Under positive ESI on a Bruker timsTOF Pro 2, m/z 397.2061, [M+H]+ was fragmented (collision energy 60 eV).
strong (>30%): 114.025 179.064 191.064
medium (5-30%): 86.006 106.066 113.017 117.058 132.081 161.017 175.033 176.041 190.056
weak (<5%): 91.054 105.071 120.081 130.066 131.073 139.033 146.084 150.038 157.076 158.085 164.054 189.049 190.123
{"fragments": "191.064 C10H11N2S+; 179.064 C9H11N2S+; 117.058 C8H7N+", "formula": "C22H28N4OS", "rdbe": "11", "smiles": "Cc1nc2scc(C3CC3)n2c1CNCc1ccc(CN2CCOCC2)cc1"}
